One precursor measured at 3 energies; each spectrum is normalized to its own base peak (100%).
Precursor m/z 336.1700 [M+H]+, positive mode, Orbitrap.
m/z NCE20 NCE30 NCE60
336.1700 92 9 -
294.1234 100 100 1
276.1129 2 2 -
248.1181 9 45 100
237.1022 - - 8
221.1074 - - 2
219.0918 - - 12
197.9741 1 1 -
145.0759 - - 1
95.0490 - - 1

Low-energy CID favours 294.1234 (C17H16N3O2+), whereas high-energy CID favours 248.1181 (C16H14N3+).
Fragments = 294.1234 C17H16N3O2+; 248.1181 C16H14N3+; 219.0918 C15H11N2+
Formula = C20H21N3O2
Smiles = Cc1ccc2nc(NCC(=O)OC(C)C)nc(-c3ccccc3)c2c1
Name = isopropyl [(6-methyl-4-phenyl-2-quinazolinyl)amino]acetate
